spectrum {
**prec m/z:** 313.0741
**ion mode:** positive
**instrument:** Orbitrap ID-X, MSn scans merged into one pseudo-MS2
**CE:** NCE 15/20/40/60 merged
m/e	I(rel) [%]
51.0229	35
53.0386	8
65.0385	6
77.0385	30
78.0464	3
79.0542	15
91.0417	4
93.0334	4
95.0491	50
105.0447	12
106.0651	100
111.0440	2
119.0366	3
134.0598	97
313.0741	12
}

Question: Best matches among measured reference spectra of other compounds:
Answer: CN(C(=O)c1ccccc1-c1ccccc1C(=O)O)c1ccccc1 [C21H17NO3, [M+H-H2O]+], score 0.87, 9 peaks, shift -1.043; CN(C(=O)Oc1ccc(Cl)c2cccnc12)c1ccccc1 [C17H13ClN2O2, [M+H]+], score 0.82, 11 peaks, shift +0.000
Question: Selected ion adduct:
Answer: [M+H]+
Question: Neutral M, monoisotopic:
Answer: 312.0666
Question: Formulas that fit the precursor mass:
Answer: C8H15F3O9 (0.0 ppm), C9H15Cl2FN6O (-0.1 ppm), C14H16O6S (+0.2 ppm), C17H13ClN2O2 (+0.9 ppm), C13H14FN2O4P (-2.2 ppm); 35 CHNOPSFCl formulas within 5 ppm
Question: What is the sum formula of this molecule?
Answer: C17H13ClN2O2
Question: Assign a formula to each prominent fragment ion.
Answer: 134.0598 C8H8NO+; 106.0651 C7H8N+; 91.0417 C6H5N+; 79.0542 C6H7+; 77.0385 C6H5+
Question: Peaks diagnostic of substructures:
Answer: 77.0385 = phenyl
Question: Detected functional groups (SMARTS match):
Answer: carbamate; benzene ring; pyridine; aryl chloride
Question: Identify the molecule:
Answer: 7-chloro-4-quinolinyl methyl(phenyl)carbamate
Question: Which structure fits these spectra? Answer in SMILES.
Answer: CN(C(=O)Oc1ccnc2cc(Cl)ccc12)c1ccccc1
